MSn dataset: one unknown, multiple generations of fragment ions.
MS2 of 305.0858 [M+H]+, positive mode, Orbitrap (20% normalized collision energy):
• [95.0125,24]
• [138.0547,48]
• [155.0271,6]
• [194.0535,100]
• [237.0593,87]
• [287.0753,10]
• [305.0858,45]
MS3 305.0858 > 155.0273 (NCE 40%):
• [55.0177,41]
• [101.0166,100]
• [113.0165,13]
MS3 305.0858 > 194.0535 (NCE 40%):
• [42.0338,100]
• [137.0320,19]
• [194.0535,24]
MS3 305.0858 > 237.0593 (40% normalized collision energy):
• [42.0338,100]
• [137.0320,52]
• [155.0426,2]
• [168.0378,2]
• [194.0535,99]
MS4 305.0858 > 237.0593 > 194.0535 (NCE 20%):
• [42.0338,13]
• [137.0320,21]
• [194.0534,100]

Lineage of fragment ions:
C11H12F3N4O3+ -(C5H5NO2)-> C6H7F3N3O+
C11H12F3N4O3+ -(C4H4O)-> C7H8F3N4O2+ -(CHNO)-> C6H7F3N3O+
Formula: C11H11F3N4O3
Smiles: Cn1c(C(F)(F)F)nn(CCNC(=O)c2ccco2)c1=O
